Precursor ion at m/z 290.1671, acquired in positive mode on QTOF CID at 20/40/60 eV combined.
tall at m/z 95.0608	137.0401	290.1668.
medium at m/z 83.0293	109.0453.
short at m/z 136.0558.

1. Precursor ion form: [M+H]+
2. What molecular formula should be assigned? C16H20FN3O
3. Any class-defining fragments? 109.0453 = fluorobenzyl
4. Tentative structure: CCCN(Cc1cnn(C)c1)C(=O)c1cc(C)cc(F)c1
